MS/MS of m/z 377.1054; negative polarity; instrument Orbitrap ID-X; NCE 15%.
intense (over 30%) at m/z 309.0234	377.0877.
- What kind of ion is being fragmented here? [M+Cl]-
- Anyone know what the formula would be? C14H22N4O4S
- Key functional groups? sulfonamide, piperidine, pyrimidine
- Connectivity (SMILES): Cn1cc(N2CCC(NS(=O)(=O)C3CC3)CC2)c(=O)n(C)c1=O
